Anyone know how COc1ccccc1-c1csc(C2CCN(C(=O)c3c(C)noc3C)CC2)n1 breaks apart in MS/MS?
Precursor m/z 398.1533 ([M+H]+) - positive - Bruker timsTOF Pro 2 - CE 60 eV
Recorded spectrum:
Mz = [82.0298,124.0400,150.0141,165.0327,177.0248,192.0487,204.0485,228.0485,242.0642];
height = [100,24,9,4,2,5,4,3,3];
label = ["C4H4NO+","C6H6NO2+","","","C9H7NOS+","C10H10NOS+","C11H10NOS+","C13H10NOS+","C14H12NOS+"]
Collision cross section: 193.6
